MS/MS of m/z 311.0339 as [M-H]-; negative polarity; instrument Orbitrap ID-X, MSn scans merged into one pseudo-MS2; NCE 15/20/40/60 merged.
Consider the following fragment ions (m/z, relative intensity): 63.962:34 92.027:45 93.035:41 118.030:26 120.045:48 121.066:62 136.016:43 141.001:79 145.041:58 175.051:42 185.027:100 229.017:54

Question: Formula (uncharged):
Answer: C12H12N2O6S
Question: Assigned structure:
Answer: CCOc1ccc(S(=O)(=O)Nc2cnoc2)cc1C(=O)O
